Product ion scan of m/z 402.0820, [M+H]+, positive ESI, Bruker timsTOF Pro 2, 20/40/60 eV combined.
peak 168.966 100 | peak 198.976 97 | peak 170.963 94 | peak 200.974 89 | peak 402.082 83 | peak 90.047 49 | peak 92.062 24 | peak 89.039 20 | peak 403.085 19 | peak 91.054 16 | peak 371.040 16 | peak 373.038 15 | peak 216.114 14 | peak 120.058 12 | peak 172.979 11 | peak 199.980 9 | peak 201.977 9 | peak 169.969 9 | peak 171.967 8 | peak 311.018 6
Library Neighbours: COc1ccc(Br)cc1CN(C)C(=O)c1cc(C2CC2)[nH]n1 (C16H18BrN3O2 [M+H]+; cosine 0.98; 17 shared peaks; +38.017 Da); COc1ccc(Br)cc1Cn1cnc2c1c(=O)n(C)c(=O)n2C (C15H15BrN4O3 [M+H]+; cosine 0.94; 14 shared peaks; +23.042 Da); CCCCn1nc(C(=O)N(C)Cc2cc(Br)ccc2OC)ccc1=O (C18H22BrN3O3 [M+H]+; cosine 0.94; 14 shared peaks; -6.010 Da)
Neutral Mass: 401.0739
Formula: C19H20BrN3O2
Precursor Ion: C19H21BrN3O2+
Groups: methoxy, tertiary amine, benzene ring, pyridine, pyrimidine, aryl bromide
Smiles: COc1ccc(Br)cc1CN(C)Cc1cc(=O)n2cc(C)ccc2n1
